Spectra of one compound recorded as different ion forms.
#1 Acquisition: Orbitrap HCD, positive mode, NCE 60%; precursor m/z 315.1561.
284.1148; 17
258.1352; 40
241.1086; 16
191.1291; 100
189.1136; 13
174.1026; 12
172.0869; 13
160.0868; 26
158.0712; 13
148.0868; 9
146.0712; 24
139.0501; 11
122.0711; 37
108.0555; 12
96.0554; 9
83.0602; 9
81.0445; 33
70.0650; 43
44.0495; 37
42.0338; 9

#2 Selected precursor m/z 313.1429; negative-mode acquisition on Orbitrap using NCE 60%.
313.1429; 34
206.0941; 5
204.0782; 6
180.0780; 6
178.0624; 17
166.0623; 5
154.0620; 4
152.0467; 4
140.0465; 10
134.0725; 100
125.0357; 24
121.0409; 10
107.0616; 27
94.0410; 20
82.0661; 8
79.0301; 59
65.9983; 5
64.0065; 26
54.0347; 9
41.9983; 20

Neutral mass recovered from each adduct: 314.1488 from 315.1561 as [M+H]+; 314.1502 from 313.1429 as [M-H]-.
formula: C15H18N6O2
fragments: from the [M+H]+ precursor, 191.1291 C10H15N4+, 122.0711 C6H8N3+, 81.0445 C4H5N2+, 70.0650 C4H8N+, 44.0495 C2H6N+
smiles: Cn1c(=O)cc(N2CC3CN(c4ccncn4)CC3C2)[nH]c1=O
